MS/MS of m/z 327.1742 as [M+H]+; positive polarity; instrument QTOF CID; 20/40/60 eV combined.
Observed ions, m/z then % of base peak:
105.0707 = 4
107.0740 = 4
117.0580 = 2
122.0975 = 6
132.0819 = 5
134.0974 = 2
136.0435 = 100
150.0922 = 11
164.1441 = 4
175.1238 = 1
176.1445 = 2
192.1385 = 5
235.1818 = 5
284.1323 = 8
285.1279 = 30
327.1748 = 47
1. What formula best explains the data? C16H26N2O3S
2. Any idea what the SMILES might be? CCS(=O)(=O)N(C)CC(=O)N(c1cc(C)ccc1C)C(C)C
